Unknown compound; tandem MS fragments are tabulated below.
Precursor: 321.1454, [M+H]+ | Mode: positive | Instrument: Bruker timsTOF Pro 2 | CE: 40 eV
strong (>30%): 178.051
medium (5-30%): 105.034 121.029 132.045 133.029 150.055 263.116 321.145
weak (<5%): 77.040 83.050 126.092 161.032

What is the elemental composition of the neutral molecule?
C16H20N2O5
What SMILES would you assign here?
NC(=O)COc1cccc(C(=O)N2CCOCC23CCOC3)c1
